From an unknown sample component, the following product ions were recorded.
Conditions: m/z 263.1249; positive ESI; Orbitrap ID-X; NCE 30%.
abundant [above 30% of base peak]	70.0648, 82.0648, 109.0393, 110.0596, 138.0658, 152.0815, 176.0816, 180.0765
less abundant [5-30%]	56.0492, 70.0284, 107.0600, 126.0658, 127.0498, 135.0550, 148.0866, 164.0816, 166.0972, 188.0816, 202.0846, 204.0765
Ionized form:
[M+H]+
Identify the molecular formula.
C11H14N6O2
Candidate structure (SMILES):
COc1ccnc(N2CC(O)(c3cnnn3C)C2)n1
